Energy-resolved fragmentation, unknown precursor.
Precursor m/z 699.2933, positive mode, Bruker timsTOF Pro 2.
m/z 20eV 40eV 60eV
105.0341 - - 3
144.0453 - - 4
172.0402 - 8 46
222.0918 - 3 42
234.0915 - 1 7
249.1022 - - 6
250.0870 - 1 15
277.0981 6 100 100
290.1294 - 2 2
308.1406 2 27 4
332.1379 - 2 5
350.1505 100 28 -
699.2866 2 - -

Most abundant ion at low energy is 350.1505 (C20H20N3O3+); at high energy it is 277.0981 (C17H13N2O2+).
1. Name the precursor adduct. [2M+H]+
2. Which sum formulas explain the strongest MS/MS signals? 350.1505 C20H20N3O3+, 308.1406 C18H18N3O2+, 277.0981 C17H13N2O2+, 172.0402 C10H6NO2+
3. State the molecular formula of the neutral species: C20H19N3O3
4. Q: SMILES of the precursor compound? CC(=O)N(C)Cc1cccc(NC(=O)c2ncoc2-c2ccccc2)c1
5. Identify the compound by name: N-{3-[(N-methylacetamido)methyl]phenyl}-5-phenyl-1,3-oxazole-4-carboxamide
